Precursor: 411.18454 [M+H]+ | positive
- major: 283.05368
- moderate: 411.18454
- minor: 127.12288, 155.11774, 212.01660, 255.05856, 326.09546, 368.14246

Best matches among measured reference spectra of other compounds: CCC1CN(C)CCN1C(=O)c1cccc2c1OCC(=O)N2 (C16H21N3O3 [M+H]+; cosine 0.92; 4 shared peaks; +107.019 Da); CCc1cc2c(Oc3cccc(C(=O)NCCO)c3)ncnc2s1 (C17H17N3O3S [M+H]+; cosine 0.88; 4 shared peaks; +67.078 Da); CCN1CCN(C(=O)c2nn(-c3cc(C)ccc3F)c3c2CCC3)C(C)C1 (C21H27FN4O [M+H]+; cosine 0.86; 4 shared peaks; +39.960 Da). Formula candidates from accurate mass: C12H30ClF2N6O3P (-0.2 ppm), C22H26N4O2S (-0.9 ppm), C15H23FN10OS (+2.8 ppm), C13H25F2N8O3P (+4.2 ppm), C22H23FN4O3 (+4.5 ppm); 66 CHNOPSFCl formulas within 5 ppm. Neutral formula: C22H26N4O2S. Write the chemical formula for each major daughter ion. 283.05368 C15H11N2O2S+; 155.11774 C8H15N2O+. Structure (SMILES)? CCCN1CCN(C(=O)c2ccc3c(c2)Sc2ncccc2C(=O)N3CC)CC1. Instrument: Orbitrap ID-X. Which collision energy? NCE 30%.
